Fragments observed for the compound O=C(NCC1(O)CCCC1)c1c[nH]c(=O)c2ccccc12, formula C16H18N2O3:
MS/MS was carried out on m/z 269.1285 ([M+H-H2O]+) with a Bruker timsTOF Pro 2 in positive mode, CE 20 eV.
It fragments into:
strong (>30%): 172.040 [C10H6NO2+] 269.129 [C16H17N2O2+]
medium (5-30%): 98.097 [C6H12N+] 189.066 [C10H9N2O2+]
Ion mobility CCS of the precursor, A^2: 168.4
